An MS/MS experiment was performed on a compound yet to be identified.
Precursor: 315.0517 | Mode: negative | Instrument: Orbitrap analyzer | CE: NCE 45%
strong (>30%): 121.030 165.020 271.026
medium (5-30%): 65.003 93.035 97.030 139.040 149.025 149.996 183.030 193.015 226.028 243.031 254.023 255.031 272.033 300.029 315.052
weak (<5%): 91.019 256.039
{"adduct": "[M-H]-", "formula": "C16H12O7", "smiles": "c1(O)cc(-c2oc3cc(O)cc(OC)c3c(=O)c2O)ccc1O", "name": "Azaleatin"}
